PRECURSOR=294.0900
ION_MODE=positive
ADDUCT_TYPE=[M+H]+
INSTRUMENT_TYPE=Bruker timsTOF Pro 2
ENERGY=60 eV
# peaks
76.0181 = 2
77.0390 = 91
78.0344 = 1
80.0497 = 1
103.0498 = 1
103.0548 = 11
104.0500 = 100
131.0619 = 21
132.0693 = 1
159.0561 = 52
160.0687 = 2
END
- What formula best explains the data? C13H15N3O3S
- Give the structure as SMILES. Cc1ccc2[nH]nc(C(=O)N3CCS(=O)(=O)CC3)c2c1
